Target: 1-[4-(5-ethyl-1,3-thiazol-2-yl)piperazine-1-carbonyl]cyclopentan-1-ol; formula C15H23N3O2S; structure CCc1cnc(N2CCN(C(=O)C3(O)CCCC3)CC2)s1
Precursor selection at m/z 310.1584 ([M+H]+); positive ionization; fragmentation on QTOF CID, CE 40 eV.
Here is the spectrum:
85.0653 14 C5H9O+
95.0498 16 C6H7O+
128.0535 3
129.0491 9 C5H9N2S+
140.0405 3 C6H8N2S+
141.0486 2 C6H9N2S+
155.0646 71 C7H11N2S+
181.0802 9 C9H13N2S+
182.0782 3
196.0913 3 C9H14N3S+
198.1069 100 C9H16N3S+
224.0861 14 C10H14N3OS+
